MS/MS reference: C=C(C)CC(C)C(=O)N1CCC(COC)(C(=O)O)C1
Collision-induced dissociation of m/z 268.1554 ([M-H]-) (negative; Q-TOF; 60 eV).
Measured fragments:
Medium (5–30 %)	94.0417 [C6H6O-], 107.0492 [C7H7O-]
Tall (> 30 %)	109.0667 [C7H9O-]
